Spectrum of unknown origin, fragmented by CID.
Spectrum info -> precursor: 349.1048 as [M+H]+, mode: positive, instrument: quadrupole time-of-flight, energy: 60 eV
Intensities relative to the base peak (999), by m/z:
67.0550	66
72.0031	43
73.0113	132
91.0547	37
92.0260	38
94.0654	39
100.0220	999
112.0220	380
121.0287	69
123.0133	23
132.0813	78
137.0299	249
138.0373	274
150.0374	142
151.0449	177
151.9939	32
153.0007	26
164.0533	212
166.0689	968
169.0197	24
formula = C17H20N2O2S2
smiles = Cc1csc(C2(NC(=O)c3ccc(S(C)=O)cc3)CCCC2)n1
